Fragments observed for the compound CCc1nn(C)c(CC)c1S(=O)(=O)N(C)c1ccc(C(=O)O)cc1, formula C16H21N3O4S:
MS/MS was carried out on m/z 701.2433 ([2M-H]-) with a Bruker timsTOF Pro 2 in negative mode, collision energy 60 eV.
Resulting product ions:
Peak m/z|Height
201.071|1.00
199.055|0.19
105.058|0.13
Collision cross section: 257.6
